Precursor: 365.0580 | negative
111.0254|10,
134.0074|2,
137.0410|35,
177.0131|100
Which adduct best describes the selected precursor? [M-H]-
Q: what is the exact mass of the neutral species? 366.0650
Give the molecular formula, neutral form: C17H13F3N2O2S
Formula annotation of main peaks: 177.0131 C8H5N2OS-; 137.0410 C8H6FO-; 111.0254 C6H4FO-
Structure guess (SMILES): CC(NC(=O)c1ccc2ncsc2c1)c1ccc(F)cc1OC(F)F
Which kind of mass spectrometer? Bruker timsTOF Pro 2
Which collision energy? 40 eV
CCS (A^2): 189.8
